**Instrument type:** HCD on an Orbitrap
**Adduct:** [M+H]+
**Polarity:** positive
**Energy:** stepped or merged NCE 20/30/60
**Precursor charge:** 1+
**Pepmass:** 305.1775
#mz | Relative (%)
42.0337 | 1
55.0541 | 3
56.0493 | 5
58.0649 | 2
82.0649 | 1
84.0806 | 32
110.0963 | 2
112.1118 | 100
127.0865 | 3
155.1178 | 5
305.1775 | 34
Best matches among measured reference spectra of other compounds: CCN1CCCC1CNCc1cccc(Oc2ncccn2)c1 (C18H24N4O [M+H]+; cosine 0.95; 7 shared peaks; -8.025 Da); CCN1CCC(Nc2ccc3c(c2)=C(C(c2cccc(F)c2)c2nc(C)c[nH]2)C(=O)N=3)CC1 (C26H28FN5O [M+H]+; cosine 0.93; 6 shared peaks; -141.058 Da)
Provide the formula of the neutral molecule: C16H21FN4O
Which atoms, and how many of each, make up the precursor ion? C16H22FN4O+
For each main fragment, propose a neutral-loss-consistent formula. 112.1118 C7H14N+; 84.0806 C5H10N+; 56.0493 C3H6N+; 55.0541 C4H7+
Predicted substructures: tertiary amine, benzene ring, pyrrolidine, aryl fluoride
Can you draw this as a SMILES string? CCN1CCCC1CNc1nnc(Cc2ccccc2F)o1
